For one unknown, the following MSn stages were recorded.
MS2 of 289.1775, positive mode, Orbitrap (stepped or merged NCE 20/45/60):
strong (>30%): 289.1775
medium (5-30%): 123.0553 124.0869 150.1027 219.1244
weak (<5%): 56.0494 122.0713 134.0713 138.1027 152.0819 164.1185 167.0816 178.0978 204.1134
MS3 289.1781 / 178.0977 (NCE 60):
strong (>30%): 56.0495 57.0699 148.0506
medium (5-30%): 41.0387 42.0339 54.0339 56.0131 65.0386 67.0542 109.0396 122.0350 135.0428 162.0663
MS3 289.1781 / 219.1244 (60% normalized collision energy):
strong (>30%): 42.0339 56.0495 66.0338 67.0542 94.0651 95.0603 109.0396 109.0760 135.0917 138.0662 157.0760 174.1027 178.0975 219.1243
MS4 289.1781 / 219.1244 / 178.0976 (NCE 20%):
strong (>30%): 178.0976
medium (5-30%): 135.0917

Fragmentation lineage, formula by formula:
C14H21N6O+, minus C5H9N3 gives C9H12N3O+
Fragmented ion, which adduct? [M+H]+. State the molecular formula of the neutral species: C14H20N6O. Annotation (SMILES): COc1nc(C)cc(N2CCC(c3nncn3C)CC2)n1.
